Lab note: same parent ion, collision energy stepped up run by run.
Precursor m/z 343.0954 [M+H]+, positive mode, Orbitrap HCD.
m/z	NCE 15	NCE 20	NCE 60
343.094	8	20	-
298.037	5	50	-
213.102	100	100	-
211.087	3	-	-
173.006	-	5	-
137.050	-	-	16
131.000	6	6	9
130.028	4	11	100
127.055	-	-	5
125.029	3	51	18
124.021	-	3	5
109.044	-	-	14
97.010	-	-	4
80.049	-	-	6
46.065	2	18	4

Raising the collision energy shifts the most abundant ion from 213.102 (C13H13N2O+) to 130.028 (C8H4NO+).
What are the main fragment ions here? 298.037 C15H9ClN3O2+, 213.102 C13H13N2O+, 130.028 C8H4NO+. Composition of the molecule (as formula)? C17H15ClN4O2. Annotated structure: c1(C(=O)N2CCC(Oc3ncc(Cl)cn3)CC2)cccc(C#N)c1.
